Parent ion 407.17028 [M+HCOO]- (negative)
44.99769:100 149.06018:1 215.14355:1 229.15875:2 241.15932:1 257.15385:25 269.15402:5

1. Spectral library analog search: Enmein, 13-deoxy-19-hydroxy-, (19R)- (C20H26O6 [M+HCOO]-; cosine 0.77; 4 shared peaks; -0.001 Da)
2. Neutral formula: C20H26O6
3. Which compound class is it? Lipids and lipid-like molecules / Prenol lipids
4. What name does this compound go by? Nodosin
5. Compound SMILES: C=C1C(=O)C23CC1CC(O)C2C12COC(O)C1C(C)(C)CCC2OC3=O
6. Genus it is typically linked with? Isodon
7. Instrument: Orbitrap ID-X
8. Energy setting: NCE 60
